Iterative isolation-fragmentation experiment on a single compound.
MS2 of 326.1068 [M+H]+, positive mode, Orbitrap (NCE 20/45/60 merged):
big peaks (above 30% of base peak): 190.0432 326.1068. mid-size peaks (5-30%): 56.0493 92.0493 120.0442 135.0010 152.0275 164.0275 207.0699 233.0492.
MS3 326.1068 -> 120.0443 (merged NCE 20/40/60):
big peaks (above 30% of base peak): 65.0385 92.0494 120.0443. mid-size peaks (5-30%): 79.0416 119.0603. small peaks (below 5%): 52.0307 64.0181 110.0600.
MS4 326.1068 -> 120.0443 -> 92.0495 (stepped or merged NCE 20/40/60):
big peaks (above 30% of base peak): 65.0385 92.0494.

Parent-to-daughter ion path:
C16H16N5OS+ -(C9H10N4S)-> C7H6NO+ -(CO)-> C6H6N+
{"formula": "C16H15N5OS", "smiles": "O=C(Cc1cccnc1)NC1CN(c2ncnc3ccsc23)C1"}
